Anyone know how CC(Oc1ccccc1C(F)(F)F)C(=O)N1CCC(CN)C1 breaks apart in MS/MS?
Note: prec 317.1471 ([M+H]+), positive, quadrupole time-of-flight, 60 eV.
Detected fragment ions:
68.050 10 C4H6N+
70.065 10 C4H8N+
82.065 64 C5H8N+
83.074 15 C5H9N+
84.081 20 C5H10N+
91.055 11 C7H7+
95.030 45
96.081 6 C6H10N+
98.097 15 C6H12N+
110.097 6 C7H12N+
120.045 9 C7H6NO+
123.025 18
131.050 20 C9H7O+
143.031 100
146.060 10 C9H8NO+
149.041 12
CCS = 164.9
